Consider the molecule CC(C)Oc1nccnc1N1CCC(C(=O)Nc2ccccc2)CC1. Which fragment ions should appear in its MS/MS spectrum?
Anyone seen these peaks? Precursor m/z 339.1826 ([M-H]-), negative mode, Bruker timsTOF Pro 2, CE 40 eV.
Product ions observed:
92.051: 37 "C6H6N-", 109.028: 32, 110.037: 100 "C4H4N3O-", 121.040: 7 "C6H5N2O-", 134.035: 8 "C6H4N3O-", 135.019: 6, 136.052: 40 "C6H6N3O-", 152.083: 4 "C7H10N3O-", 178.098: 33 "C9H12N3O-", 204.077: 10 "C10H10N3O2-", 227.067: 4, 240.079: 8
Ion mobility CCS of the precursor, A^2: 193.8
